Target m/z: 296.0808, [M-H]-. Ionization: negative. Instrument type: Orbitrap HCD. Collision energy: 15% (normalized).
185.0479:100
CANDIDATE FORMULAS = C13H16ClN3O3 (+0.2 ppm), C9H14F3N5OS (+3.2 ppm), C11H20FNO3S2 (+4.1 ppm); 18 CHNOPSFCl formulas within 5 ppm
FORMULA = C13H16ClN3O3
FRAGMENTS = 185.0479 C8H10ClN2O-
SMILES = CCCN(C(=O)c1cc(Cl)c[nH]1)C1CC(=O)N(C)C1=O
